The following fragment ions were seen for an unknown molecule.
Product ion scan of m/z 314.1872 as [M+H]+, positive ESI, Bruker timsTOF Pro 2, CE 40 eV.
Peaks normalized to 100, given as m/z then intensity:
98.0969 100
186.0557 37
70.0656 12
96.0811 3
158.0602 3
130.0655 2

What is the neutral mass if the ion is [M+H]+? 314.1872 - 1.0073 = 313.1799 Da.
Formula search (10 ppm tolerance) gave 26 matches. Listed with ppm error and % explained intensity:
C18H23N3O2 +2.9 ppm, 100%
C8H21F2N9O2 +4.1 ppm, 100%
C13H24ClN7 +5.6 ppm, 99%
Parsimony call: C18H23N3O2 (+2.9 ppm, RDBE 9) beats C8H21F2N9O2, which covers the fragments equally but needs more heteroatom kinds.
So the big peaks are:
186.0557 C11H8NO2+, loss of C7H16N2
98.0969 C6H12N+, loss of C12H12N2O2
96.0811 C6H10N+, loss of C12H14N2O2
70.0656 C4H8N+, loss of C14H16N2O2; pyrrolinium (proline/pyrrolidine immonium)
Fragment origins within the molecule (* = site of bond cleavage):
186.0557 *C(=O)c1cnc2c(C)cccc2c1O
98.0969 *CC1CCCN1C
96.0811 *CC1CCCN1C
So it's Cc1cccc2c(O)c(C(=O)N(C)CC3CCCN3C)cnc12, which fits C18H23N3O2.
